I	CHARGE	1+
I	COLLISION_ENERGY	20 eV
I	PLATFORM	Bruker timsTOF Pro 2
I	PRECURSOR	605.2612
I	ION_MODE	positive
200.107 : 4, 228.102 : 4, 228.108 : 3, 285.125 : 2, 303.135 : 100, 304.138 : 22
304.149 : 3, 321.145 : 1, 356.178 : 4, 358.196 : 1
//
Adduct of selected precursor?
[2M+H]+
Best-fit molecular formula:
C16H18N2O4
Which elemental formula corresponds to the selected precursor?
C32H37N4O8+
Exercise: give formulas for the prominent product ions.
303.135 C16H19N2O4+, 228.102 C14H14NO2+, 200.107 C13H14NO+
What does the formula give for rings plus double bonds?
9
Which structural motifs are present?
carboxylic acid; amide; benzene ring
Known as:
2-{2-[4-(cyclopent-3-ene-1-amido)phenyl]acetamido}acetic acid
Propose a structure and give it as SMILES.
N(C(=O)C1CC=CC1)c1ccc(CC(=O)NCC(=O)O)cc1
